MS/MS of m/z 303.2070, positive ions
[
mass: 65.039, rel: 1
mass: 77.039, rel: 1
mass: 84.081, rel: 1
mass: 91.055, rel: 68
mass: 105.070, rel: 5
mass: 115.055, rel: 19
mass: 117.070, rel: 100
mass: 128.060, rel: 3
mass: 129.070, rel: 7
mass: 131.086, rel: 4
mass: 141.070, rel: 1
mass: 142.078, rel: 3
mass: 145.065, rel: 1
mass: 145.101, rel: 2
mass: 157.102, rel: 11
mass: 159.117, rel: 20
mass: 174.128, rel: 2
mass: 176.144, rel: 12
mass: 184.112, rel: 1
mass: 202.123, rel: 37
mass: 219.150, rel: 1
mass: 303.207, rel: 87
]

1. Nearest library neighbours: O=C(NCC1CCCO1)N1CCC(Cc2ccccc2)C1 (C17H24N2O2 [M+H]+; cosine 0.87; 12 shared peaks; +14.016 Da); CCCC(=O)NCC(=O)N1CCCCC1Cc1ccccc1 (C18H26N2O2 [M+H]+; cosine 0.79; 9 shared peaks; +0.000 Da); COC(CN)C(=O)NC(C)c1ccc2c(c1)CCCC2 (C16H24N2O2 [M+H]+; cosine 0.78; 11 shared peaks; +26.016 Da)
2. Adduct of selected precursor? [M+H]+
3. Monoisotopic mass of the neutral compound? 302.1994
4. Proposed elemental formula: C18H26N2O2
5. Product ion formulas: 202.123 C13H16NO+; 159.117 C12H15+; 117.070 C9H9+; 115.055 C9H7+; 91.055 C7H7+
6. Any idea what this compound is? 3-methyl-N-[(oxolan-2-yl)methyl]-4-phenylpiperidine-1-carboxamide
7. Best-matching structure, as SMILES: CC1CN(C(=O)NCC2CCCO2)CCC1c1ccccc1
8. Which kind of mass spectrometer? Bruker timsTOF Pro 2
9. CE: stepped 20/40/60 eV
10. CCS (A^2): 177.0
